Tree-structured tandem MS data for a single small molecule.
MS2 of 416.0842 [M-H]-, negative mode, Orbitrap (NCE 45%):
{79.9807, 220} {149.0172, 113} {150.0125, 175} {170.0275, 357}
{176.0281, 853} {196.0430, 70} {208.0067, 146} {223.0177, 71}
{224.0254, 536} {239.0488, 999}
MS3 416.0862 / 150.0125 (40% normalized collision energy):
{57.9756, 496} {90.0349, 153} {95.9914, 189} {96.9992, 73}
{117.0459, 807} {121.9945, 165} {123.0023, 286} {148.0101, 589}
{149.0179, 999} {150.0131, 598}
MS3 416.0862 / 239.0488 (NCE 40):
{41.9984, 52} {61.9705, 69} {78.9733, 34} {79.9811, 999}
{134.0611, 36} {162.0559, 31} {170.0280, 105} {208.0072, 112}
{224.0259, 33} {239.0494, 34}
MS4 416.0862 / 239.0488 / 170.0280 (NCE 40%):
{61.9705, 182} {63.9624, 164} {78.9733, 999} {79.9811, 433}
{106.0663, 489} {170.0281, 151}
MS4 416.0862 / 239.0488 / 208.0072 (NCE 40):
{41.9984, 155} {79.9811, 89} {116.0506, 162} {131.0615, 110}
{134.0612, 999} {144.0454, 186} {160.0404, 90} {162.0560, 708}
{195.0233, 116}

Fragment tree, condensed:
C18H18N5O3S2-, minus C12H14N2O3S gives C6H4N3S-
C18H18N5O3S2-, minus C8H7N3S gives C10H11N2O3S-, minus C3H3NO gives C7H8NO2S-
C18H18N5O3S2-, minus C8H7N3S gives C10H11N2O3S-, minus CH5N gives C9H6NO3S-
{"formula": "C18H19N5O3S2", "smiles": "c12ncnc(N3CCN(C(=O)c4cc(S(N)(=O)=O)ccc4C)CC3)c1ccs2"}
